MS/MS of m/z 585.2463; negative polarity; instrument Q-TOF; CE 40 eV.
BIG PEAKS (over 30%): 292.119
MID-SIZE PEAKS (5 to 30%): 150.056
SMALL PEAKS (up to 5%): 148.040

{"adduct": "[2M-H]-", "formula": "C15H19NO5", "groups": "carboxylic acid; amide; methoxy; benzene ring", "smiles": "COc1ccccc1C(=O)NCC1(C(=O)O)CCOCC1"}
